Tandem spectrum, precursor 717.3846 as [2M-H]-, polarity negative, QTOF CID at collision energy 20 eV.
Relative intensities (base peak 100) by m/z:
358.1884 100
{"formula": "C18H25N5O3", "fragments": "358.1884 C18H24N5O3-", "rdbe": "9"}
